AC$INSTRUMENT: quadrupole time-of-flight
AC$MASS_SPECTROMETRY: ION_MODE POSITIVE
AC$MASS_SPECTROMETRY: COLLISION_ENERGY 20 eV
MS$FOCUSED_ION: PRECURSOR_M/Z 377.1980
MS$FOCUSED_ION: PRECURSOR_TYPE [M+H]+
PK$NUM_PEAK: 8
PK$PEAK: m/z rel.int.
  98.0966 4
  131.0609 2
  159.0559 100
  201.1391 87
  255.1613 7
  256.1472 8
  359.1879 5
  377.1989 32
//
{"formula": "C22H24N4O2", "smiles": "C(NC(=O)c1ccccc1)C1CCCCN1C(=O)c1ccc2c(c1)ncn2C"}
